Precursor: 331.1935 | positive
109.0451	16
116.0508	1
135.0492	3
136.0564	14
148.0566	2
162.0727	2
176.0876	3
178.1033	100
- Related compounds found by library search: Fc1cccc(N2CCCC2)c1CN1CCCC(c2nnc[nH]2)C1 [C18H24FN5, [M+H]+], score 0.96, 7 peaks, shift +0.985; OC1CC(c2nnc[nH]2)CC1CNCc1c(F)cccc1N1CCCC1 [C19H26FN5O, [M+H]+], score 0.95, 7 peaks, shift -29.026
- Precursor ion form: [M+H]+
- Formulas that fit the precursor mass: C18H23FN4O (+1.9 ppm), C16H28FN2O2P (-3.1 ppm), C15H27FN4OS (-8.3 ppm); 30 CHNOPSFCl formulas within 10 ppm
- State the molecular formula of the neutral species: C18H23FN4O
- What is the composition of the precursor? C18H24FN4O+
- Major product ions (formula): 178.1033 C11H13FN+; 136.0564 C8H7FN+; 109.0451 C7H6F+
- Key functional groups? alcohol; secondary amine; aniline nitrogen; benzene ring; pyrrolidine; pyrazole; aryl fluoride
- SMILES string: OC1CC(NCc2c(F)cccc2N2CCCC2)C1n1cccn1
- Instrument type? Bruker timsTOF Pro 2
- Which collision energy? stepped 20/40/60 eV
- Collision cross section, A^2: 173.5
